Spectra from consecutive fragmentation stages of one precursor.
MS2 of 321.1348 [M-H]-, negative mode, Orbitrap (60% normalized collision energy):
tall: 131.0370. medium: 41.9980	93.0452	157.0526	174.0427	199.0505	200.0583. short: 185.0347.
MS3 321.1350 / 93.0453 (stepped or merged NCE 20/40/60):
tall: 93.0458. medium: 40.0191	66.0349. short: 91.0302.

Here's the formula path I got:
C18H17N4O2-, minus C13H12N2O2 gives C5H5N2-
{"formula": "C18H18N4O2", "smiles": "COc1ccc2cc(C(=O)NC3CN(c4ccccn4)C3)[nH]c2c1"}
